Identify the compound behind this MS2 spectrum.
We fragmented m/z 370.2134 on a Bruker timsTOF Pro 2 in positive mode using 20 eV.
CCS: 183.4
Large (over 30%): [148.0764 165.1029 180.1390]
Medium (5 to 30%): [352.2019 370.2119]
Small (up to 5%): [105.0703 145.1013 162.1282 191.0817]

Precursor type [M+H]+; M(neutral) = 370.2134 - 1.0073 = 369.2061 Da.
A 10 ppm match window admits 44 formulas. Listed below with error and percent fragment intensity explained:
C14H27N9OS +0.5 ppm, 100%
C18H28FN3O4 -0.7 ppm, 100%
C19H32NO4P -2.1 ppm, 100%
C21H27N3O3 +2.4 ppm, 100%
Parsimony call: C21H27N3O3 (+2.4 ppm, RDBE 10) beats C14H27N9OS, which covers the fragments equally but needs more heteroatom kinds.
Observed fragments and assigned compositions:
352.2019 C21H26N3O2+, loss of water (H2O)
180.1390 C11H18NO+, loss of C10H10N2O2
165.1029 C9H13N2O+, loss of C12H15NO2
148.0764 C9H10NO+, loss of C12H18N2O2
145.1013 C11H13+, loss of C10H15N3O3
Formula C21H27N3O3 - structure CC(=O)Nc1cccc(CNC(=O)NCC(CO)Cc2ccc(C)cc2)c1.
Spatial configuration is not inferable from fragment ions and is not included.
